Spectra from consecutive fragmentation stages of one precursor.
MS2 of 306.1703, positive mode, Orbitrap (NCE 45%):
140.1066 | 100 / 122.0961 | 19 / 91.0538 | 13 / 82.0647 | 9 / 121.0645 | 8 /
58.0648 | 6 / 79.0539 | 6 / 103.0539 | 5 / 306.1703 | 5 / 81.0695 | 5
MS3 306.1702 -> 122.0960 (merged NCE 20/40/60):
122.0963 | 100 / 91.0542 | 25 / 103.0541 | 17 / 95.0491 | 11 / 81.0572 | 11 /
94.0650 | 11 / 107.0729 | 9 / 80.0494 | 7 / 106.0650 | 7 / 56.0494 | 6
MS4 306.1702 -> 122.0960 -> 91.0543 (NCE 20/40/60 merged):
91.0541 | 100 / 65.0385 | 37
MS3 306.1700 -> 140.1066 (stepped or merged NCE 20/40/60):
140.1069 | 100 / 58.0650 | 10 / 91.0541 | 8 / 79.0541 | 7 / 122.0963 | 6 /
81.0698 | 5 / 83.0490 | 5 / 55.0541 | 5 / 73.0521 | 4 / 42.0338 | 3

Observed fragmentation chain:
C17H24NO4+ -(C9H12O4)-> C8H12N+ -(CH5N)-> C7H7+
C17H24NO4+ -(C9H10O3)-> C8H14NO+
Q: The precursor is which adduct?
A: [M+H]+
Q: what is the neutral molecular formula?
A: C17H23NO4
Q: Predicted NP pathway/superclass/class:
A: Alkaloids > Ornithine alkaloids
Q: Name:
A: anisodamine
Q: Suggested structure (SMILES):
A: C1C(OC(=O)C(CO)c2ccccc2)CC2C(O)CC1N2C
